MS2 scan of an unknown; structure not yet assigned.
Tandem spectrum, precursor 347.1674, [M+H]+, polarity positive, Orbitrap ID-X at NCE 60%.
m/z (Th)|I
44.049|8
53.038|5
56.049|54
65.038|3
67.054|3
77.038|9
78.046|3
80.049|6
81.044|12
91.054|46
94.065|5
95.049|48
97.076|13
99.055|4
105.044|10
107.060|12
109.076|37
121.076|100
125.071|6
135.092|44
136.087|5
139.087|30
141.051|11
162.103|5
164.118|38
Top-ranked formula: C18H20F2N4O
Which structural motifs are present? urea, benzene ring, pyrazole
Which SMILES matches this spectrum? O=C(NC(c1ccccc1)C(F)F)N1CCn2nc(C3CC3)cc2C1
